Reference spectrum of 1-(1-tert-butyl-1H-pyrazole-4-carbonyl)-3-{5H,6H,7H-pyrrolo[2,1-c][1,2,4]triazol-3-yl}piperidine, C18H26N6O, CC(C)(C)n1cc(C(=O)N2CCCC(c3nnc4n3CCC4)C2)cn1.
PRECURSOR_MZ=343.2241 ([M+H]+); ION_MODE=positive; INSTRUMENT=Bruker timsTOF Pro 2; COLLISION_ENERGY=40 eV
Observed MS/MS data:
masses = [95.0247,193.1456,151.0875,287.1617,176.1192,219.1245,343.2240]
heights = [1.00,0.29,0.16,0.16,0.12,0.11,0.04]
